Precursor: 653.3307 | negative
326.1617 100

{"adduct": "[2M-H]-", "neutral_mass": "327.1695", "formula": "C17H21N5O2", "precursor_ion": "C34H41N10O4-", "instrument": "Bruker timsTOF Pro 2", "collision_energy": "20 eV", "ccs": "251.9"}
